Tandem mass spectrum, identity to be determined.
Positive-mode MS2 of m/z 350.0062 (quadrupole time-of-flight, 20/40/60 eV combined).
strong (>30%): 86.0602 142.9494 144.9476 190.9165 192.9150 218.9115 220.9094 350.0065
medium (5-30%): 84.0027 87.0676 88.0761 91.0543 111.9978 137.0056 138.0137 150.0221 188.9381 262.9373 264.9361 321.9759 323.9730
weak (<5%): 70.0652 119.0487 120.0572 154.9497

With [M+H]+ as the ion type, we get M = 350.0062 - 1.0073 = 348.9989.
The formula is C12H16BrNO4S (+1.7 ppm, RDBE 5).
Candidate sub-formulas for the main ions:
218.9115 C6H4BrO2S+, loss of C6H13NO2
190.9165 C5H4BrOS+, loss of C7H13NO3
142.9494 C5H4Br+, loss of C7H13NO4S
88.0761 C4H10NO+, loss of C8H7BrO3S
86.0602 C4H8NO+, loss of C8H9BrO3S
What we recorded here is 4-(5-bromo-2-ethoxybenzenesulfonyl)morpholine, with formula C12H16BrNO4S and SMILES CCOc1ccc(Br)cc1S(=O)(=O)N1CCOCC1.
